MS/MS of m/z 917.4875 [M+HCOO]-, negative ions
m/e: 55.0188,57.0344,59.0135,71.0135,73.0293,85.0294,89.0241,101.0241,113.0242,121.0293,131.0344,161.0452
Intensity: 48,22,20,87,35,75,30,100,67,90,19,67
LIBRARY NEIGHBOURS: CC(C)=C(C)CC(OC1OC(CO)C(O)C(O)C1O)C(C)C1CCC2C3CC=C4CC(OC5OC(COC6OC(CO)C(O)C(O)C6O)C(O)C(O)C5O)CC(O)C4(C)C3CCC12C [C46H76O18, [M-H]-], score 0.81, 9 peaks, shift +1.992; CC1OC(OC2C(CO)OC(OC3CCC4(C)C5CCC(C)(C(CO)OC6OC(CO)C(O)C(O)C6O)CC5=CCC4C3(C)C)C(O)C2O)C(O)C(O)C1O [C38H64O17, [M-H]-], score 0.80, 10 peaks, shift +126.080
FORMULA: C48H72O14
FRAGMENTS: 121.0293 C7H5O2-, 101.0241 C4H5O3-, 71.0135 C3H3O2-
DIAGNOSTIC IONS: 113.0242 = hexuronic-acid or hexose ring fragment; 59.0135 = acetate or sugar cross-ring ion
RDBE: 13
CLASS: Triterpenoids
SMILES: CC1(C)CC(OC(=O)c2ccccc2)C2(CO)C(O)CC3(C)C(=CCC4C5(C)CCC(OC6OCC(O)C(OC7OC(CO)C(O)C(O)C7O)C6O)C(C)(C)C5CCC43C)C2C1
REPORTED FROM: Glochidion eriocarpum
INSTRUMENT: Orbitrap ID-X, MSn scans merged into one pseudo-MS2
COLLISION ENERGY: stepped or merged NCE 20/30/40/60
